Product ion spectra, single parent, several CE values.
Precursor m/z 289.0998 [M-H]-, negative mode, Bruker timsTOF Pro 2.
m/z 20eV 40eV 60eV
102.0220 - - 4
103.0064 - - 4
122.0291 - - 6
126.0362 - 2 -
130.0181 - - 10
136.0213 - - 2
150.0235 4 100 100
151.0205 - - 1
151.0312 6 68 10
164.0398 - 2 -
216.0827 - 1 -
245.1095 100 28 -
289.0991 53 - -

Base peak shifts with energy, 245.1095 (C14H14FN2O-) first, then 150.0235 (C7H3FN2O-) at the top of the ramp.
What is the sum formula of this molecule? C15H15FN2O3. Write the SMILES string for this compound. C1N(c2nc3cc(F)ccc3o2)CC2CCCC12C(=O)O.
